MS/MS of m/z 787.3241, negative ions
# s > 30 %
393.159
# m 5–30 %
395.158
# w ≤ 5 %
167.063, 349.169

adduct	[2M-H]-
formula	C20H27ClN2O4
fragments	393.159 C20H26ClN2O4-
name	2-{3-[2-(3-chlorophenyl)-3-methylbutanamido]-2-oxopyrrolidin-1-yl}-3-methylbutanoic acid
smiles	CC(C)C(C(=O)NC1CCN(C(C(=O)O)C(C)C)C1=O)c1cccc(Cl)c1
instrument	Bruker timsTOF Pro 2
collision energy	40 eV
ccs	272.3
